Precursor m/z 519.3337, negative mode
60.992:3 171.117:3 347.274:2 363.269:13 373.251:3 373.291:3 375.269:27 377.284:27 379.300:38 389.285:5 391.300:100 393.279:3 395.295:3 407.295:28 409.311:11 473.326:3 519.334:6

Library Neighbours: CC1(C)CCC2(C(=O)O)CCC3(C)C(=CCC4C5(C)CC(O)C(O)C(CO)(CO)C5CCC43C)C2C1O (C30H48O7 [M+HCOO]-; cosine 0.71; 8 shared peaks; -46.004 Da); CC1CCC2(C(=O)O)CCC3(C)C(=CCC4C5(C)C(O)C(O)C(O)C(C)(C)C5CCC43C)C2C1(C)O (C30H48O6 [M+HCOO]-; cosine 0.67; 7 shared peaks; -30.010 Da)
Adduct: [M-H]-
Neutral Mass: 520.3400
Candidate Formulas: C31H44N4O3 (-0.7 ppm), C30H48O7 (+1.9 ppm), C28H53FO3S2 (-2.0 ppm), C30H49ClN2O3 (-4.2 ppm), C25H48F4O6 (+4.4 ppm); 51 CHNOPSFCl formulas within 5 ppm
Formula: C30H48O7
Precursor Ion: C30H47O7-
Neutral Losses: CH2O2 (formic acid (or H2O + CO)) to 473.326
Np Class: Terpenoids; Triterpenoids; Oleanane triterpenoids
Name: Platicodigenin
Smiles: CC1(C)CCC2(C(=O)O)C(O)CC3(C)C(=CCC4C5(C)CC(O)C(O)C(CO)(CO)C5CCC43C)C2C1
Main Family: Campanulaceae
Instrument: Orbitrap ID-X
Collision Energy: NCE 60
